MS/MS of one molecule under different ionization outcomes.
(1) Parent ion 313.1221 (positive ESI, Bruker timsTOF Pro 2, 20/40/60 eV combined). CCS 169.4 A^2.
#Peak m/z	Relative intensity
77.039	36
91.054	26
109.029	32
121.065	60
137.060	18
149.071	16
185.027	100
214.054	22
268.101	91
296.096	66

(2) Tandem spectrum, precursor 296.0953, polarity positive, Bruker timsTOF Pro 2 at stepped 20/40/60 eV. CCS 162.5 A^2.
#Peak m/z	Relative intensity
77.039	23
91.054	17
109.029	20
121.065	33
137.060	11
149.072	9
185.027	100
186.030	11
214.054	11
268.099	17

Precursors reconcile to 312.1148 from 313.1221 as [M+H]+, 312.1146 from 296.0953 as [M+H-NH3]+.
Question: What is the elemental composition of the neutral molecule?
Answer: C14H20N2O4S
Question: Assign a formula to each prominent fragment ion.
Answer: from the [M+H-NH3]+ precursor, 268.099 C13H18NO3S+; 185.027 C8H9O3S+; 121.065 C8H9O+; 91.054 C7H7+; 77.039 C6H5+
Question: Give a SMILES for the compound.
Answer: CCOc1ccc(S(=O)(=O)N2CCC(C(N)=O)CC2)cc1
